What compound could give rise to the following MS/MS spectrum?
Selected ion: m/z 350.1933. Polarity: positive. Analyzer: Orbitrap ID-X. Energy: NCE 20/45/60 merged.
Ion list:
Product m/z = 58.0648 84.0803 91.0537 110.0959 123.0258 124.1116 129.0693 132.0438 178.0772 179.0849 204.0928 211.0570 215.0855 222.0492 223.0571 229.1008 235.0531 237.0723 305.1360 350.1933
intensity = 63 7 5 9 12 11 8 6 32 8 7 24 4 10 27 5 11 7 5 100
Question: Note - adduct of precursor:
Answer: [M+H-H2O]+
Question: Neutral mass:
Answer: 367.1970
Question: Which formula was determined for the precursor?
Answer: C23H28NS+
Question: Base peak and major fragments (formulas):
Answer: 223.0571 C15H11S+, 178.0772 C14H10+, 58.0648 C3H8N+
Question: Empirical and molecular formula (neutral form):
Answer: C23H29NOS
Question: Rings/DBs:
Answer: 10
Question: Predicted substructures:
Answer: alcohol, tertiary amine, thioether, benzene ring
Question: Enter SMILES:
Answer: CN(C)CC1CCCCC1C1(O)c2ccccc2CSc2ccccc21
